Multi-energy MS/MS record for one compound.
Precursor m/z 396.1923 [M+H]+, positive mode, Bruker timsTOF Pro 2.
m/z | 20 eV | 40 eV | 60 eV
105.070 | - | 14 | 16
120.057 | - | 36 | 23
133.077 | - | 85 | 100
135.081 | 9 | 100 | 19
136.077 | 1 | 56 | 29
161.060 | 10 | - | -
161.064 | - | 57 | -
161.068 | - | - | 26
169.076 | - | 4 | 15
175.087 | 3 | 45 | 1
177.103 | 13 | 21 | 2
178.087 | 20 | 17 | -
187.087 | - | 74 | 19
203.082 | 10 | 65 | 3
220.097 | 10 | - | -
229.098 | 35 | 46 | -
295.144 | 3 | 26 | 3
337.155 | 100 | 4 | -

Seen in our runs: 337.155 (C20H21N2O3+) tops the low-energy scan, 133.077 (C8H9N2+) tops the high-energy scan.
- Which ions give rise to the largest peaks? 337.155 C20H21N2O3+; 295.144 C18H19N2O2+; 229.098 C13H13N2O2+; 220.097 C12H14NO3+; 203.082 C11H11N2O2+; 187.087 C11H11N2O+; 178.087 C10H12NO2+; 177.103 C10H13N2O+
- So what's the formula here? C22H25N3O4
- Write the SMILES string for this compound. COc1ccc(C(CC(=O)Nc2ccc3c(c2)CCN3C(C)=O)NC(C)=O)cc1
